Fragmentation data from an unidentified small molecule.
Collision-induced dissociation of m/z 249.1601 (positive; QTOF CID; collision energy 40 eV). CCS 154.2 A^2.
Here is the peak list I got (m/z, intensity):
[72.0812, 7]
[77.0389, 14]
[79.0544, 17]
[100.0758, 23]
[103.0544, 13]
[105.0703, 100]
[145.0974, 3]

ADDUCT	[M+H]+
NEUTRAL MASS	248.1525
PRECURSOR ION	C14H21N2O2+
FORMULA	C14H20N2O2
RDBE	6
GROUPS	amide; tertiary amine; benzene ring; morpholine
SMILES	CC1CN(C(C)c2ccccc2)CC(C(N)=O)O1
